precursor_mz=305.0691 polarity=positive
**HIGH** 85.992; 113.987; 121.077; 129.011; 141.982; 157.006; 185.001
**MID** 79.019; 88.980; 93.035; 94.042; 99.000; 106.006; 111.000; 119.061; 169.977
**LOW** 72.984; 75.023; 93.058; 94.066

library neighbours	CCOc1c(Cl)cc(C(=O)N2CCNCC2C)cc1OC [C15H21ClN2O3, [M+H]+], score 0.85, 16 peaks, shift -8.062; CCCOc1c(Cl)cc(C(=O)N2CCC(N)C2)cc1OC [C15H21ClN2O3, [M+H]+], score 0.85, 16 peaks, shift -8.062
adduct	[M+H]+
neutral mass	304.0615
candidate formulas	C15H13ClN2O3 (+1.2 ppm), C12H17Cl2F3O (+3.2 ppm), C11H14F2N4S2 (-3.2 ppm), C7H11F3N4O6 (-4.1 ppm), C10H10F6N2O2 (-9.3 ppm); 69 CHNOPSFCl formulas within 10 ppm
formula	C15H13ClN2O3
fragments	185.001 C8H6ClO3+; 141.982 C6H3ClO2+; 129.011 C6H6ClO+; 121.077 C7H9N2+; 113.987 C5H3ClO+
smiles	COc1cc(C(=O)N2CCc3cnccc32)cc(Cl)c1O
name	2-chloro-6-methoxy-4-{1H,2H,3H-pyrrolo[3,2-c]pyridine-1-carbonyl}phenol
instrument	Bruker timsTOF Pro 2
collision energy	60 eV
ccs	173.3
